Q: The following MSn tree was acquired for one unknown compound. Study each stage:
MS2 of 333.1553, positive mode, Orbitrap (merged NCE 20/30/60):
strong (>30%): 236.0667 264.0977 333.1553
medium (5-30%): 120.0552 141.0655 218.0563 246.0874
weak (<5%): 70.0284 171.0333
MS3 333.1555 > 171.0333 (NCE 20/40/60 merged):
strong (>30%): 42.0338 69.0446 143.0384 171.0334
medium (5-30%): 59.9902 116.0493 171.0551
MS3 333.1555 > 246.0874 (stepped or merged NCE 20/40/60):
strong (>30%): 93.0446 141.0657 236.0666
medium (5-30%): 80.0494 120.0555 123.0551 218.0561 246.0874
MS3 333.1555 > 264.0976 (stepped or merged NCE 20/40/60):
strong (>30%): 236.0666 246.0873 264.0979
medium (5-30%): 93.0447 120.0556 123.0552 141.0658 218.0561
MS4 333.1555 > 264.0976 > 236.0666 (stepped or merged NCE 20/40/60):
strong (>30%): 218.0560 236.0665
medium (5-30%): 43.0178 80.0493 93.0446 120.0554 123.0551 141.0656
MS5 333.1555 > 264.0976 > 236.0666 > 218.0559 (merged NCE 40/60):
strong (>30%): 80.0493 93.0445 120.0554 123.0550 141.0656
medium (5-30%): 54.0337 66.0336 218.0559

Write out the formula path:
C16H21N4O4+ -(C4H9NO)-> C12H12N3O3+
Ion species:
[M+H]+
What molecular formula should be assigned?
C16H20N4O4
Elucidated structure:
CCOC(=O)c1c(C)nc2cc(C(=O)N3CCOCC3)nn2c1C
